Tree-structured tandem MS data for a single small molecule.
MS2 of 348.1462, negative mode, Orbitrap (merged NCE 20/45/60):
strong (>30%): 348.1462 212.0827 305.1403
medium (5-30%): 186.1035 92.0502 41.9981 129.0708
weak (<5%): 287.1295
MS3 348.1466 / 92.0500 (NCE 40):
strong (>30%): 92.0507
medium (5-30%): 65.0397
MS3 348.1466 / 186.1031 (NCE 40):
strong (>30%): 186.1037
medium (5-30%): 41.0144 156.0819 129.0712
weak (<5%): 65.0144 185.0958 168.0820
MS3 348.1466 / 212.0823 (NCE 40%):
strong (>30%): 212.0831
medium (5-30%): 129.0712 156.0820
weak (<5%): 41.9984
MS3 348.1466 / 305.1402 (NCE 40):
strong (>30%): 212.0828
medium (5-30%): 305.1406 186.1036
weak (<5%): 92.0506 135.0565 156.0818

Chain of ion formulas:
C19H18N5O2-, minus C13H12N4O2 gives C6H6N-
C19H18N5O2-, minus C8H6N2O2 gives C11H12N3-
C19H18N5O2-, minus C7H8N2O gives C12H10N3O-
C19H18N5O2-, minus CHNO gives C18H17N4O-
Q: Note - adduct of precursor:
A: [M-H]-
Q: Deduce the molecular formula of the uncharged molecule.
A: C19H19N5O2
Q: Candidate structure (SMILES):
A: Cc1cc(C)cc(-c2cc(NC(=O)c3ccc(NC(N)=O)cc3)n[nH]2)c1
